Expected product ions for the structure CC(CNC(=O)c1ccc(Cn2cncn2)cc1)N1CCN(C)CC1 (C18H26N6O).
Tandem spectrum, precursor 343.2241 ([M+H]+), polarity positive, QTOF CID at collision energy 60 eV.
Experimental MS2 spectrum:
89.0390:100 = C7H5+|104.0506:43 = C7H6N+|105.0352:40 = C7H5O+|119.0862:20|131.0621:36|146.0974:17 = C10H12N+|158.0720:31 = C9H8N3+|186.0671:99 = C10H8N3O+
Collision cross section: 192.0
